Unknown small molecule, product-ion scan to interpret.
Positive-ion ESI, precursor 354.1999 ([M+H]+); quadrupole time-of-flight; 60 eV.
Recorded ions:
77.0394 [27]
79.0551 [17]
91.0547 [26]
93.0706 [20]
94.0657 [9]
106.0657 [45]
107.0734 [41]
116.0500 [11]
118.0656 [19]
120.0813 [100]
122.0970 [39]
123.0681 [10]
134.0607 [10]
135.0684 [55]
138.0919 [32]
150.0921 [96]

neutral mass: 353.1915
formula: C18H25F2N3O2
groups: methoxy; urea; pyridine
name: 3-{1,1-difluorospiro[2.5]octan-6-yl}-1-[(2-methoxy-4,6-dimethylpyridin-3-yl)methyl]urea
smiles: c1(C)cc(C)nc(OC)c1CNC(=O)NC1CCC2(CC1)CC2(F)F
